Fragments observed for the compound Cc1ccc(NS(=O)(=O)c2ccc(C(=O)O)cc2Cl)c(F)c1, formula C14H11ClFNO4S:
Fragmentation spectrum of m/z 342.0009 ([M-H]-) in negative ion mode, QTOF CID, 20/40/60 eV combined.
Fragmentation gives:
**30-100%** 124.057 298.011
**5-30%** 123.049 198.073 214.044 234.050 342.002
